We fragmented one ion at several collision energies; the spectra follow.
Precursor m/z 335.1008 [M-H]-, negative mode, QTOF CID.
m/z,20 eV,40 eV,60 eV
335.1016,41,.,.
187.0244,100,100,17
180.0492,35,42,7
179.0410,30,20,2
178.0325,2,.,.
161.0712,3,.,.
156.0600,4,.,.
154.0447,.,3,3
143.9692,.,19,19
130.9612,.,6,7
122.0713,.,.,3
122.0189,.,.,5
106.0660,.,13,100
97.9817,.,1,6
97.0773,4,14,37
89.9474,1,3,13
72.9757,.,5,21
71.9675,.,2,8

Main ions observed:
180.0492 C9H10NOS-; 143.9692 C3H2N3S2-; 106.0660 C7H8N-; 72.9757 C2HOS-
What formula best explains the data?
C15H20N4OS2
Write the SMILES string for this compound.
Cc1ccccc1NC(=O)CSc1nnc(NCC(C)C)s1
